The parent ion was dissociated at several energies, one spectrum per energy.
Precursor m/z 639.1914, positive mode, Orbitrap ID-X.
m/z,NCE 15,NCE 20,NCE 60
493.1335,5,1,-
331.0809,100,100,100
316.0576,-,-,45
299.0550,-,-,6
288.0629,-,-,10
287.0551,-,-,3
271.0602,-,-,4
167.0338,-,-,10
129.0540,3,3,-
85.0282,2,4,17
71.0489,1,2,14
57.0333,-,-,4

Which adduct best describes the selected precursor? [M+H]+
Which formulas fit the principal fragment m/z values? 331.0809 C17H15O7+, 316.0576 C16H12O7+, 167.0338 C8H7O4+, 85.0282 C4H5O2+, 71.0489 C4H7O+
Formula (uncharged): C29H34O16
SMILES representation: COc1cc(O)c2c(=O)c(OC3OC(COC4OC(C)C(O)C(O)C4O)C(O)C(O)C3O)c(-c3ccc(OC)c(O)c3)oc2c1
Give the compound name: Ombuoside
